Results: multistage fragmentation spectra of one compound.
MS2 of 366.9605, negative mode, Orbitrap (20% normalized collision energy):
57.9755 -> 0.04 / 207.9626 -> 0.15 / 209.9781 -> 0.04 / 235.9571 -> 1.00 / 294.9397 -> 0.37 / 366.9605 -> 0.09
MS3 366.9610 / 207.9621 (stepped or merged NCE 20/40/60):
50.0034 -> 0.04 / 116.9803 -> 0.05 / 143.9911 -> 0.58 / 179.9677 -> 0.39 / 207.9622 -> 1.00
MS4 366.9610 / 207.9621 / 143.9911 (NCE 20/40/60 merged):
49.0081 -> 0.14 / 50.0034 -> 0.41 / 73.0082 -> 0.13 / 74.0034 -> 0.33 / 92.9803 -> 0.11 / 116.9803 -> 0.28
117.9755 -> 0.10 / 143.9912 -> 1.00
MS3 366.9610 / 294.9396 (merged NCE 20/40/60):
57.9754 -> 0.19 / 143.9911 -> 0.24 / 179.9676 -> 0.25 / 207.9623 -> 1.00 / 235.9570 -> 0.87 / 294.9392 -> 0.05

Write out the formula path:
C14H8ClN2O4S2-, minus C3H4O2 gives C11H4ClN2O2S2-
1. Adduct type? [M-H]-
2. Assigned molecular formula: C14H9ClN2O4S2
3. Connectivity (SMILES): c1c(Cl)ccc2c1=C(c1sc(=S)n(CCC(=O)O)c1O)C(=O)N=2
